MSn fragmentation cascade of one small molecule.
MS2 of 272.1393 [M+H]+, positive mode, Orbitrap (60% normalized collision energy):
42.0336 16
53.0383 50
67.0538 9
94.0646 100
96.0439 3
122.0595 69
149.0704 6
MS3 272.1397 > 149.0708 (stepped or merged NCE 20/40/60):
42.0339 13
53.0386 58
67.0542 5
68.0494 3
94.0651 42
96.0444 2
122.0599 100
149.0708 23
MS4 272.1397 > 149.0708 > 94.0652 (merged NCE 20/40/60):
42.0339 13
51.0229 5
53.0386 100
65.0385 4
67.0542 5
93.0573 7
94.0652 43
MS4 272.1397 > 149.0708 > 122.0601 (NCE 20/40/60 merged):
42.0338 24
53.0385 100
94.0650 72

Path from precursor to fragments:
C15H18N3O2+ -(C7H9NO)-> C8H9N2O+ -(C2HNO)-> C6H8N+
C15H18N3O2+ -(C7H9NO)-> C8H9N2O+ -(CHN)-> C7H8NO+
{"formula": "C15H17N3O2", "smiles": "CCN(C(=O)c1oc(C2CC2)nc1C)c1ccncc1"}
